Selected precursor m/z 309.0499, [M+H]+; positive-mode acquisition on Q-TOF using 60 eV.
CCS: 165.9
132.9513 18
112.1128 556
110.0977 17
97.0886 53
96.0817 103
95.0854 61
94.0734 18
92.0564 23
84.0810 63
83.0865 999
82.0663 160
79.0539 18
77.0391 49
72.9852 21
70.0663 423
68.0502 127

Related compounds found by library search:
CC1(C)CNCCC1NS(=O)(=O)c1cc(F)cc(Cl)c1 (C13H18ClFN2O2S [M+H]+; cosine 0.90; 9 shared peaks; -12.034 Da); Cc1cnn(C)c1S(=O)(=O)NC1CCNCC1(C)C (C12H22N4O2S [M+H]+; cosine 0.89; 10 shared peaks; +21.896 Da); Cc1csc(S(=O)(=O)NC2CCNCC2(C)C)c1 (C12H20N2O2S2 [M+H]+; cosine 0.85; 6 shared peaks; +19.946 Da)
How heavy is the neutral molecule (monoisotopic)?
308.0420
Neutral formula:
C11H17ClN2O2S2
Lost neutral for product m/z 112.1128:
C4H4ClNO2S2
Which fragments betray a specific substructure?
84.0810 = tetrahydropyridinium (piperidine type)
Which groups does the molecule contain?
secondary amine; sulfonamide; piperidine; thiophene; aryl chloride
Identified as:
3-chloro-N-(3,3-dimethylpiperidin-4-yl)thiophene-2-sulfonamide
Give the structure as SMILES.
CC1(C)CNCCC1NS(=O)(=O)c1sccc1Cl
